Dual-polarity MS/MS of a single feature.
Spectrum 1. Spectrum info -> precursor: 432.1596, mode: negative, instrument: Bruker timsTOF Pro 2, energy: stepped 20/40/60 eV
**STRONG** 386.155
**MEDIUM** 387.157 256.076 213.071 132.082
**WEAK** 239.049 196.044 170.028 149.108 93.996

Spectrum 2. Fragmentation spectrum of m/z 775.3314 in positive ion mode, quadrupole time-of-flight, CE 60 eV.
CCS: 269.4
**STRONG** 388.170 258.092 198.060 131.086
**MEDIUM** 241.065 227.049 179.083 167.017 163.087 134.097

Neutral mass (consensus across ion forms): 387.1614 from 432.1596 as [M+HCOO]-; 387.1621 from 775.3314 as [2M+H]+
Formula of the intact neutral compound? C20H25N3O3S
Which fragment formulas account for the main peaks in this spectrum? from the [2M+H]+ precursor, 258.092 C18H12NO+, 198.060 C9H12NO2S+, 163.087 C9H11N2O+, 134.097 C9H12N+, 131.086 C10H11+
Structure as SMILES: CNS(=O)(=O)c1ccc(C(C)NC(=O)NC2(C)Cc3ccccc3C2)cc1
